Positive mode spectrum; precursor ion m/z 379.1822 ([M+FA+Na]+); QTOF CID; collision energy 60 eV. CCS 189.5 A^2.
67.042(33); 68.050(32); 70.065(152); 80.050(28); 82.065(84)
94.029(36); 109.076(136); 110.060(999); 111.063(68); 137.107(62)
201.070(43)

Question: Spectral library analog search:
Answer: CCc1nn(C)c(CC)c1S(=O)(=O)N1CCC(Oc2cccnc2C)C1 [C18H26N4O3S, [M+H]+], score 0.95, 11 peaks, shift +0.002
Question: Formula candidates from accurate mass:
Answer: C11H27ClN6O2 (-2.9 ppm), C19H28ClF (+3.7 ppm), C16H26N2O4 (-5.7 ppm), C16H32ClFS (-7.2 ppm); 20 CHNOPSFCl formulas within 10 ppm
Question: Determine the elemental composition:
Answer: C16H26N2O4
Question: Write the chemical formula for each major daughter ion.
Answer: 110.060 C6H8NO+, 109.076 C6H9N2+, 70.065 C4H8N+
Question: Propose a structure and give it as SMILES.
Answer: C1CCN(CC(=O)N2CCOCC3(CC3)C2)C(=O)C(OC)C1
